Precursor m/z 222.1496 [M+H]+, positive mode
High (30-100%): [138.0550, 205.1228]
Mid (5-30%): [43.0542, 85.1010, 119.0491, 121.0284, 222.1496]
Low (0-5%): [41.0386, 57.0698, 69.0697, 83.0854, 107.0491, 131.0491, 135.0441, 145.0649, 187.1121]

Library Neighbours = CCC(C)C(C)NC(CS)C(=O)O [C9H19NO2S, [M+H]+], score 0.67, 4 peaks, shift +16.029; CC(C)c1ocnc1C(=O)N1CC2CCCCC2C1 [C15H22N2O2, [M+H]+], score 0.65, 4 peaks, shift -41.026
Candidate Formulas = C6H19N7S (+0.3 ppm), C10H20FNO3 (-1.8 ppm), C13H19NO2 (+3.4 ppm)
Formula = C13H19NO2
Smiles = CCCCCCOc1ccccc1C(N)=O
Name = exalamide
Instrument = Orbitrap ID-X
Collision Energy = NCE 15
